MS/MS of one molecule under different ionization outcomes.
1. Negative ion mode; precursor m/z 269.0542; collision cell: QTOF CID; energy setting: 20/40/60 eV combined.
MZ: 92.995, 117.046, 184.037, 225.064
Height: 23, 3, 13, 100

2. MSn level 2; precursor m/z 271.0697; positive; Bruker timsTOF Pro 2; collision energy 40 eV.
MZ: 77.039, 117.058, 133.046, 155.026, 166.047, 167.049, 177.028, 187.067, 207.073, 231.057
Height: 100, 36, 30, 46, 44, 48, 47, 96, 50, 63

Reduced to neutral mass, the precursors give 270.0615 from 269.0542 as [M-H]-; 270.0624 from 271.0697 as [M+H]+.
What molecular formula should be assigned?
C12H9F3N2O2
Write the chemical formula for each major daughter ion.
from the [M-H]- precursor, 225.064 C11H8F3N2-
Candidate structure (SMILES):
Cc1nn(-c2ccccc2)c(C(F)(F)F)c1C(=O)O
